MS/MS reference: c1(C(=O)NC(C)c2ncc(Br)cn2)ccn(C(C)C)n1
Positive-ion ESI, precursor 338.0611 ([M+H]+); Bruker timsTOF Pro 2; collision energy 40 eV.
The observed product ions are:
95.0246 100 C4H3N2O+
136.0884 4 C7H10N3+
137.0715 66 C7H9N2O+
184.9715 27 C6H6BrN2+
Collision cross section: 171.6
